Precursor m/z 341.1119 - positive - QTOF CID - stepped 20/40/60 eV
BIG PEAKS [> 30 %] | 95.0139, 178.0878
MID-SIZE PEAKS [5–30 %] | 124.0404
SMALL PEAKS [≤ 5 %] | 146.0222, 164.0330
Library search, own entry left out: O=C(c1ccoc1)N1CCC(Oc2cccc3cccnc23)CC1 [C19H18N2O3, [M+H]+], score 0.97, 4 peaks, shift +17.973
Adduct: [M+H]+
Neutral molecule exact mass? 340.1035
Candidate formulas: C17H19F2O3P (+1.9 ppm), C16H15F3N2O3 (+3.4 ppm), C13H19F3N2O3S (-6.5 ppm); 88 CHNOPSFCl formulas within 10 ppm
Molecular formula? C16H15F3N2O3
The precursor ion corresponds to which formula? C16H16F3N2O3+
MS2 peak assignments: 164.0330 C8H6NO3+
Key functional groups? amide; pyridine; piperidine; furan; trifluoromethyl
Best-matching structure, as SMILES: O=C(c1ccco1)N1CCC(Oc2ccc(C(F)(F)F)cn2)CC1
